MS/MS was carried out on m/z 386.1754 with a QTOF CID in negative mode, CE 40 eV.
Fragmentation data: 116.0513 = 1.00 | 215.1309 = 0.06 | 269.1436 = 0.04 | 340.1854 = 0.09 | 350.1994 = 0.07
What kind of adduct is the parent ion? [M+Cl]-
What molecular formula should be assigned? C20H25N5O
SMILES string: CN1CCCC(CNC(=O)Cc2ccc(C#N)cc2)C1c1cncn1C
